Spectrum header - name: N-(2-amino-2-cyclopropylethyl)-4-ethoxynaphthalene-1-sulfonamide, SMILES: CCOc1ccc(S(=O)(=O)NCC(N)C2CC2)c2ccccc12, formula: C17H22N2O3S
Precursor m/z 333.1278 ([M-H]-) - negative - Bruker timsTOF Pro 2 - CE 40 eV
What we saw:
+++, above 30% of base peak:
142.0422 [C10H6O-] 158.0367 170.0613 206.0037 [C10H6O3S-] 234.0224 [C11H8NO3S-]
++, 5-30%:
77.9659 [NO2S-] 207.0117 [C10H7O3S-]
+, below 5%:
171.0822 [C12H11O-]
Ion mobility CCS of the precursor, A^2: 182.9
